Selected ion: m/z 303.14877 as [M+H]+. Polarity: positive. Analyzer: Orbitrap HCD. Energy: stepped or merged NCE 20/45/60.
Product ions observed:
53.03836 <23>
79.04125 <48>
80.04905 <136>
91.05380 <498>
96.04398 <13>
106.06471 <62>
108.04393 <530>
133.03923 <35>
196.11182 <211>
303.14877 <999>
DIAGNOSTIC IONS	91.05380 = benzyl/tropylium
FORMULA	C20H18N2O
RDBE	13
GROUPS	amide, benzene ring, pyridine
SMILES	c1cccc(CN(Cc2ccccc2)C(=O)c2cccnc2)c1
